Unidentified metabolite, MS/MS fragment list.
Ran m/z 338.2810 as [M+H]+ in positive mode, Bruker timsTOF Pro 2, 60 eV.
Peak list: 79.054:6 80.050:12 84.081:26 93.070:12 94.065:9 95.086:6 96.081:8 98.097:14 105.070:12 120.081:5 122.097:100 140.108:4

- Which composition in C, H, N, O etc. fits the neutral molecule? C19H35N3O2
- Identify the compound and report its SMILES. CC1CN(CC2CCCN2C(=O)CCC2CCNCC2)CC(C)O1
